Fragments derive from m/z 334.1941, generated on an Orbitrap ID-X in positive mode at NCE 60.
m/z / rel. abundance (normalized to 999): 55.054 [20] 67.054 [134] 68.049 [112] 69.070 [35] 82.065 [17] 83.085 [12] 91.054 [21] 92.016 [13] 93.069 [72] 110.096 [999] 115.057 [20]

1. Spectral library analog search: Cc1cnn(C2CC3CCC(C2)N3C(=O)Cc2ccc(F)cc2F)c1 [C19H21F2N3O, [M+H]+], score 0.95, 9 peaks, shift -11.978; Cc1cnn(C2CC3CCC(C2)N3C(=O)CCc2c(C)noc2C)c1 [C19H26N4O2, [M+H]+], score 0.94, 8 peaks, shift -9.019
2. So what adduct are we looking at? [M+H]+
3. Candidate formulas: C8H25F2N9OS (-0.8 ppm), C13H27F4N3S (+1.9 ppm), C18H27N3OS (-2.0 ppm); 14 CHNOPSFCl formulas within 5 ppm
4. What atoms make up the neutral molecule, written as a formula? C18H27N3OS
5. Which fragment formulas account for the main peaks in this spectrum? 110.096 C7H12N+; 68.049 C4H6N+; 67.054 C5H7+
6. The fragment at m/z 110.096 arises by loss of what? C11H16N2OS
7. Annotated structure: Cc1cnn(C2CC3CCC(C2)N3C(=O)CSC2CCCC2)c1
